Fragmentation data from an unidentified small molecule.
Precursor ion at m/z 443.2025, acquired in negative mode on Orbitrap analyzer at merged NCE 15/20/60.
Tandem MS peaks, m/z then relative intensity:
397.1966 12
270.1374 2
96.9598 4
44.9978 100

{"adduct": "[M+HCOO]-", "formula": "C18H25F3N6O", "smiles": "CCCN(CCC)C(=O)c1cc2n(n1)C(C(F)(F)F)CC(c1cnn(C)c1)N2"}
